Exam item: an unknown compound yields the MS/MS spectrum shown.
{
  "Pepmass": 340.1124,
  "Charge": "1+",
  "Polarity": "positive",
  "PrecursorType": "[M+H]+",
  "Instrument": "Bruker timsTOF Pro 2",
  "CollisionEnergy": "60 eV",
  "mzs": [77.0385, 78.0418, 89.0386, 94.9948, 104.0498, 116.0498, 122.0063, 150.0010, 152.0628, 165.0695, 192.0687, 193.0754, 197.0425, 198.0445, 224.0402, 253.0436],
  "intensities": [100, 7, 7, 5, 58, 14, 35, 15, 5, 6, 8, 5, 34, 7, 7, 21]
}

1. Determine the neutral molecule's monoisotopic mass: 339.1041
2. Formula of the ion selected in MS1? C18H18N3O2S+
3. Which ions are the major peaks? 253.0436 C14H9N2OS+; 224.0402 C13H8N2S+; 77.0385 C6H5+
4. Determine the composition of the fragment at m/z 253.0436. C14H9N2OS+
5. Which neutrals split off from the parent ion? C4H9NO (morpholine) to 253.0436
6. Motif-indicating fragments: 77.0385 = phenyl
7. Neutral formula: C18H17N3O2S
8. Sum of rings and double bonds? 12
9. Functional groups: amide, benzene ring, morpholine, thiophene, pyrazole
10. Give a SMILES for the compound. O=C(c1cn(-c2ccccc2)nc1-c1cccs1)N1CCOCC1
